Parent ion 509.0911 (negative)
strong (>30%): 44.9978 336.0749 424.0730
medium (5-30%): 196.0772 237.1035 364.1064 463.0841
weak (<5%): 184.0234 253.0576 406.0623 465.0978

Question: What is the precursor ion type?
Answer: [M+HCOO]-
Question: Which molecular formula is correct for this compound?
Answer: C21H16F4N4O2S
Question: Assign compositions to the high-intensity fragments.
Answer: 463.0841 C21H15F4N4O2S-
Question: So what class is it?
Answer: Organoheterocyclic compounds > Azolidines > Imidazolidines
Question: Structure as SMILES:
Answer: CNC(=O)c1ccc(N2C(=S)N(c3ccc(C#N)c(C(F)(F)F)c3)C(=O)C2(C)C)cc1F
Question: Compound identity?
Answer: Enzalutamide
Question: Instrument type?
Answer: Orbitrap ID-X
Question: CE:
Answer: 20% (normalized)
